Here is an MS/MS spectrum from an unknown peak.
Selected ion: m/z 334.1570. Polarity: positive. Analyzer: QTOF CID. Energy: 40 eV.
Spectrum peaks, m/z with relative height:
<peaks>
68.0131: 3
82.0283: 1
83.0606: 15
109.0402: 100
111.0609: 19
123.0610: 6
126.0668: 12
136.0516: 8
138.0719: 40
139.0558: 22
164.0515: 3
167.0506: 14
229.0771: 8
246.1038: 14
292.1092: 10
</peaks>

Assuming [M+H]+, what neutral mass results? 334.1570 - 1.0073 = 333.1497 Da.
formula_candidates=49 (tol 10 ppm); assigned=C17H20FN3O3; error=+2.6 ppm; rdbe=9
So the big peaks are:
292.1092 C14H15FN3O3+, loss of propene (C3H6)
246.1038 C13H13FN3O+, loss of C4H8O2
167.0506 C9H8FO2+, loss of C8H13N3O
139.0558 C8H8FO+, loss of C9H13N3O2
138.0719 C8H9FN+, loss of C9H12N2O3
111.0609 C7H8F+, loss of C10H13N3O3
83.0606 C4H7N2+, loss of C13H14FNO3
Substructures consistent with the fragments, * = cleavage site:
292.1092 *n1cc(C(=O)NC(C(=O)O)c2ccc(F)c(C)c2)c(C)n1
246.1038 *C(NC(=O)c1cn(*)nc1C)c1ccc(F)c(C)c1
167.0506 *C(C(=O)O)c1ccc(F)c(C)c1
138.0719 *NC(*)c1ccc(F)c(C)c1
These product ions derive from c1cc(F)c(C)cc1C(NC(=O)c1cn(C(C)C)nc1C)C(=O)O, molecular formula C17H20FN3O3.
